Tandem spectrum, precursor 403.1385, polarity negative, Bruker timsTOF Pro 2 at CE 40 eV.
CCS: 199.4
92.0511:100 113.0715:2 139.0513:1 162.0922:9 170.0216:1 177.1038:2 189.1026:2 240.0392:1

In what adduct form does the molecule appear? [M-H]-. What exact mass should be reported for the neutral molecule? 404.1460. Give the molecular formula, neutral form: C20H19F3N4O2. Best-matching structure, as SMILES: CC(C)(NCc1nc(-c2cccc(C(F)(F)F)c2)no1)C(=O)Nc1ccccc1.
